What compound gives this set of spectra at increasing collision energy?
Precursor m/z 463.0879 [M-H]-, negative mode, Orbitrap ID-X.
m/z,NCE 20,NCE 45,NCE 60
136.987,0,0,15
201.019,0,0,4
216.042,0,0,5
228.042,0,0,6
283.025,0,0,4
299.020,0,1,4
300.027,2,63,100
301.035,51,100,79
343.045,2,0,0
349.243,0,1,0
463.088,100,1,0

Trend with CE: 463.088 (C21H19O12-) dominant early, 300.027 (C15H8O7-) dominant late.
Question: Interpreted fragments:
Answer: 301.035 C15H9O7-; 300.027 C15H8O7-
Question: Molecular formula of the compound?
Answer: C21H20O12
Question: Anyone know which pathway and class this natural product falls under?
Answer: Shikimates and Phenylpropanoids > Flavonoids
Question: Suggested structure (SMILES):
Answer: O=c1cc(-c2ccc(O)c(O)c2)oc2cc(OC3OC(CO)C(O)C(O)C3O)c(O)c(O)c12
Question: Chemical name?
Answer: 6-Hydroxyluteolin 7-glucoside
Question: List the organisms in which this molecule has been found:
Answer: Globularia alypum, Salvia rosmarinus, Salvia officinalis
